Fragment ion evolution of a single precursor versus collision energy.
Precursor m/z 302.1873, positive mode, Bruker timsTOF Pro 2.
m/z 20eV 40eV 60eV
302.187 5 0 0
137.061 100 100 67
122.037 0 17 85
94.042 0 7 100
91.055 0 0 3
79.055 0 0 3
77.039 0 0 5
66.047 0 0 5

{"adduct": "[M+H]+", "fragments": "137.061 C8H9O2+", "formula": "C17H23N3O2", "smiles": "c1(CNc2cnn(C3CCCC3)c2C)ccc(OC)c(O)c1", "name": "5-{[(1-cyclopentyl-5-methyl-1H-pyrazol-4-yl)amino]methyl}-2-methoxyphenol"}
